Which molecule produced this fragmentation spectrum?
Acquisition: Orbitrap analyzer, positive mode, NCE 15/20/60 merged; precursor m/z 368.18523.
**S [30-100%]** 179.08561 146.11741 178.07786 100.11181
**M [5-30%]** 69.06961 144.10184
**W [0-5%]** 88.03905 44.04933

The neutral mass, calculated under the [M+H]+ assumption, is 368.18523 - 1.0073 = 367.1780 Da.
5 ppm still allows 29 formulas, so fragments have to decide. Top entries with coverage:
C12H23F2N7O4 0.0 ppm, 82%
C22H25NO4 -1.1 ppm, 100%
C13H27FN5O4P -1.4 ppm, 82%
C23H26FNS +2.6 ppm, 71%
C23H21N5 -4.7 ppm, 71%
Formula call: C22H25NO4 | -1.1 ppm | RDBE 11
Subformula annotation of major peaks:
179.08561 C14H11+, loss of C8H15NO4
178.07786 C14H10+, loss of C8H16NO4
146.11741 C7H16NO2+, loss of C15H10O2
144.10184 C7H14NO2+, loss of C15H12O2
100.11181 C6H14N+, loss of C16H12O4
88.03905 C3H6NO2+, loss of C19H20O2
69.06961 C5H9+, loss of C17H17NO4
44.04933 C2H6N+, loss of C20H20O4
Substructure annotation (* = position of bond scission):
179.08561 *CC1c2ccccc2-c2ccccc21
178.07786 *CC1c2ccccc2-c2ccccc21
146.11741 *N(C)C(C(=O)O)C(C)CC
144.10184 *N(C)C(C(=O)O)C(C)CC
Identified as Fmoc-N-Me-Ile-OH (C22H25NO4); SMILES: O=C(O)C(C(C)CC)N(C)C(=O)OCC1c2ccccc2-c2ccccc21
What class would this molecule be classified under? Carboxylic acids and derivatives / Amino acids, peptides, and analogues
